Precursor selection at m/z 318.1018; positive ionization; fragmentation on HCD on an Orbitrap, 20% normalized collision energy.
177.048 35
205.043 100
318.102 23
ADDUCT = [M+H]+
NEUTRAL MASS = 317.0946
CANDIDATE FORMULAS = C14H15N5O2S (-0.4 ppm), C11H19ClF3N3S (+1.6 ppm), C22H11N3 (-2.4 ppm); 28 CHNOPSFCl formulas within 5 ppm
FORMULA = C14H15N5O2S
SMILES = Cc1noc(CNC(=O)CN(C)c2nc3ccccc3s2)n1
